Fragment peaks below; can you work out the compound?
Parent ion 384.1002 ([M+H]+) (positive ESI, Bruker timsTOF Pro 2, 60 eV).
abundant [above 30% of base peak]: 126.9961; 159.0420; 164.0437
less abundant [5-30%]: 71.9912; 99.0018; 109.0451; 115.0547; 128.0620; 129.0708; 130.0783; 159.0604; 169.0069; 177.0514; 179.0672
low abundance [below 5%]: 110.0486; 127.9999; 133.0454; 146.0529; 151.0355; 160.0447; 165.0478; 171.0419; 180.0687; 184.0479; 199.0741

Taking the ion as [M+H]+, the neutral mass is 384.1002 - 1.0073 = 383.0929 Da.
Entry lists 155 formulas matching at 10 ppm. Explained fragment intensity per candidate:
C14H17F4N3O3S +0.6 ppm, 100%
C15H21F3NO3PS -0.7 ppm, 100%
C12H14FN9O3S +1.3 ppm, 100%
C17H19F2N3OS2 -2.2 ppm, 100%
C17H16F3N3O2S +3.6 ppm, 100%
Fragments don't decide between C17H16F3N3O2S and C14H17F4N3O3S here. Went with C17H16F3N3O2S (+3.6 ppm, RDBE 10).
Formulas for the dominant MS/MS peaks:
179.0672 C11H9F2+, loss of C6H8FN3O2S
169.0069 C6H5N2O2S+, loss of C11H12F3N
159.0604 C11H8F+, loss of C6H9F2N3O2S
159.0420 C8H6F3+, loss of C9H11N3O2S
126.9961 C4H3N2OS+, loss of C13H14F3NO
115.0547 C9H7+, loss of C8H10F3N3O2S
109.0451 C7H6F+, loss of C10H11F2N3O2S
Substructure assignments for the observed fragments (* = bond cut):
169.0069 *C(=O)c1csc(NC(C)=O)n1
159.0420 *C(*)c1ccc(C(F)(F)F)cc1
Solution: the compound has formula C17H16F3N3O2S and SMILES CC(=O)Nc1nc(C(=O)NC2CC(c3ccc(C(F)(F)F)cc3)C2)cs1.
